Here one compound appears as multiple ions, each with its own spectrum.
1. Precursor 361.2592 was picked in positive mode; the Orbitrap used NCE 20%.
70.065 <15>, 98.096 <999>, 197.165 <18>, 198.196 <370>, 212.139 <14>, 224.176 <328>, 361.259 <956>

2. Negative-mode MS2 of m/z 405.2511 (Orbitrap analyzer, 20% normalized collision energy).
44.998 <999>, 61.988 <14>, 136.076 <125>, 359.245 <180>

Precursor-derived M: 360.2519 from 361.2592 as [M+H]+, 360.2529 from 405.2511 as [M+HCOO]-.
{"formula": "C20H32N4O2", "fragments": "from the [M+H]+ precursor, 224.176 C12H22N3O+; 198.196 C11H24N3+; 98.096 C6H12N+", "smiles": "COCc1cccc(NC(=O)NC2CCN(C3CCN(C)CC3)CC2)c1"}
